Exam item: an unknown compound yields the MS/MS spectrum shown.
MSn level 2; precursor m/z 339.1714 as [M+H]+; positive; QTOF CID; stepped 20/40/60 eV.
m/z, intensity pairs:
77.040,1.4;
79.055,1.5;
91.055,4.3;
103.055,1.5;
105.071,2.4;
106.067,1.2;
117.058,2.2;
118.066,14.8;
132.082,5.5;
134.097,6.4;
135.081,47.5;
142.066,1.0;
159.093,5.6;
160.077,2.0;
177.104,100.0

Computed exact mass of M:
338.1630
Fragment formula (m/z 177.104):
C10H13N2O+
Write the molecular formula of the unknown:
C20H22N2O3
RDBE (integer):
11
Molecular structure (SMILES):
C(=O)(Cc1ccc(OC)cc1C)N1CC(C)NC(=O)c2ccccc21
